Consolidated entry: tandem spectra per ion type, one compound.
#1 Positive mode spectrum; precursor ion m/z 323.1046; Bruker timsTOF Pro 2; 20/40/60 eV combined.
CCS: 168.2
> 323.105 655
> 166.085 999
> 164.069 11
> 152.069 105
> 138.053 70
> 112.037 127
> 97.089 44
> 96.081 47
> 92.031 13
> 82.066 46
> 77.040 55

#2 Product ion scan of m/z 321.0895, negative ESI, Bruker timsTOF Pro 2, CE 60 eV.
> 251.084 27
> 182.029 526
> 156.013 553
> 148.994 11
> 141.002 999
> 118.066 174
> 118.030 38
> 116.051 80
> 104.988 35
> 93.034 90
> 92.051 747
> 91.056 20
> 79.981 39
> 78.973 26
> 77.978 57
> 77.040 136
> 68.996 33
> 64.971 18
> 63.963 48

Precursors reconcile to 322.0973 from 323.1046 as [M+H]+; 322.0968 from 321.0895 as [M-H]-.
{"formula": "C13H17F3N2O2S", "fragments": "from the [M-H]- precursor, 182.029 C8H8NO2S-; 156.013 C6H6NO2S-; 141.002 C6H5O2S-; 92.051 C6H6N-; 77.040 C6H5-", "smiles": "CN1CC(NS(=O)(=O)c2ccccc2)CCC1C(F)(F)F", "name": "N-[1-methyl-6-(trifluoromethyl)piperidin-3-yl]benzenesulfonamide"}
